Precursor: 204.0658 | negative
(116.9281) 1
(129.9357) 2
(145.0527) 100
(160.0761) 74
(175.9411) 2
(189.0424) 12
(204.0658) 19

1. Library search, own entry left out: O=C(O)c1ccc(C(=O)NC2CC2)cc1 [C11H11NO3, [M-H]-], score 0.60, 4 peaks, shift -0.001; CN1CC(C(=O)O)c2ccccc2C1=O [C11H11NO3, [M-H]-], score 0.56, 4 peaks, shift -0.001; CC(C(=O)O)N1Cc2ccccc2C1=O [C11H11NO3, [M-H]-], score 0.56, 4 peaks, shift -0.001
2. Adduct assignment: [M-H]-
3. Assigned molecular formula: C11H11NO3
4. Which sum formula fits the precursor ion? C11H10NO3-
5. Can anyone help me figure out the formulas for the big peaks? 189.0424 C10H7NO3-, 160.0761 C10H10NO-, 145.0527 C9H7NO-
6. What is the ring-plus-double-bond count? 7
7. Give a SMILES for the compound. COc1ccc2[nH]c(C)c(C(=O)O)c2c1
8. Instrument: Orbitrap ID-X
9. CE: 20% (normalized)
